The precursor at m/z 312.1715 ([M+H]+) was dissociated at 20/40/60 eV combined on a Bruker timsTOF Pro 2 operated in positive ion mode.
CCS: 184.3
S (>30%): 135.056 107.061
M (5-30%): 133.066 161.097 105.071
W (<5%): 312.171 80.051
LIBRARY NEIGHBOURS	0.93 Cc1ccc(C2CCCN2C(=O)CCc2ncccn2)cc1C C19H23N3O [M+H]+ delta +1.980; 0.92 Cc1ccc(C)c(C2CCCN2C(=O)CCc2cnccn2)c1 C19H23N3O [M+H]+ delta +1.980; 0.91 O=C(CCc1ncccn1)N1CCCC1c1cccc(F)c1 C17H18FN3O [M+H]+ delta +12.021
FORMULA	C18H21N3O2
SMILES	CCOc1ccc(C2CC2NC(=O)CCc2ncccn2)cc1
